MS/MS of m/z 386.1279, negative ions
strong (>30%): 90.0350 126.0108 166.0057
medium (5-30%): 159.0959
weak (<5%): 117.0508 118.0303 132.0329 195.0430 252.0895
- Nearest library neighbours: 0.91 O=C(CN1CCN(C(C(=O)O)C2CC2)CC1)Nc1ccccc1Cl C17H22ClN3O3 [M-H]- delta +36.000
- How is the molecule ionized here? [M-H]-
- Formulas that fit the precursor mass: C20H22ClN3O3 (+0.5 ppm), C16H23F2N5S2 (-2.9 ppm), C15H19F6N3O2 (-7.7 ppm), C15H18N9O2P (+7.9 ppm), C10H19F2N7O7 (+9.7 ppm); 112 CHNOPSFCl formulas within 10 ppm
- Identify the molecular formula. C20H22ClN3O3
- Assigned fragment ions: 252.0895 C12H15ClN3O-, 166.0057 C8H5ClNO-, 126.0108 C6H5ClN-, 90.0350 C6H4N-
- Inferred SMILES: O=C(CN1CCN(Cc2ccc(C(=O)O)cc2)CC1)Nc1ccccc1Cl
- Best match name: 4-[(4-{[(2-chlorophenyl)carbamoyl]methyl}piperazin-1-yl)methyl]benzoic acid
- Which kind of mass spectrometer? Bruker timsTOF Pro 2
- CE: 60 eV
- Collision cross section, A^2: 210.9
